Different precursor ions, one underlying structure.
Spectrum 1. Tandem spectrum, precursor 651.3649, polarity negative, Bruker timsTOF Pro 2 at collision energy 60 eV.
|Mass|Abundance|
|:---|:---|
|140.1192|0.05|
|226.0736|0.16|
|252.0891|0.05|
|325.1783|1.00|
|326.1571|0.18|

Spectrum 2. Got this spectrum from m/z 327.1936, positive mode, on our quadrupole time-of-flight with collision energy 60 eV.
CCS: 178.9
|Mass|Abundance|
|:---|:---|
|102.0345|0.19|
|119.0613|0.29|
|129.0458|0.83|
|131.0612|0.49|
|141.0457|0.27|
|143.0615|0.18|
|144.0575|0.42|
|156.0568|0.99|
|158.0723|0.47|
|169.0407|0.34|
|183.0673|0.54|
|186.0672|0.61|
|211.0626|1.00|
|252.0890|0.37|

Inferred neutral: 326.1861 from 651.3649 as [2M-H]-; 326.1863 from 327.1936 as [M+H]+
{"formula": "C17H22N6O", "fragments": "from the [2M-H]- precursor, 325.1783 C17H21N6O-; 252.0891 C13H10N5O-; 226.0736 C11H8N5O-", "smiles": "CC(C)CC(CN)Nc1nc2c(cnn2-c2ccccc2)c(=O)[nH]1", "name": "6-[(1-amino-4-methylpentan-2-yl)amino]-1-phenyl-1H,4H,5H-pyrazolo[3,4-d]pyrimidin-4-one"}
